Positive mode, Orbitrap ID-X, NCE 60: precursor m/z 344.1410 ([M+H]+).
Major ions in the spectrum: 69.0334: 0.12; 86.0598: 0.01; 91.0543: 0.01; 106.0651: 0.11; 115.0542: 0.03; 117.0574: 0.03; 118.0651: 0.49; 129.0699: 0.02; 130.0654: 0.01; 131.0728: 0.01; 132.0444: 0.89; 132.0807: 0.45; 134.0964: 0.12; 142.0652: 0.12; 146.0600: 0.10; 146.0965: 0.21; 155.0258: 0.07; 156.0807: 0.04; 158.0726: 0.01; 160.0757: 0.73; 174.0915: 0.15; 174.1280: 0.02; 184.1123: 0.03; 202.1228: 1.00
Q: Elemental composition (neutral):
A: C20H22ClNO2
Q: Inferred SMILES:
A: c1(OCCCC(=O)N2CCCc3ccccc32)ccc(Cl)cc1C
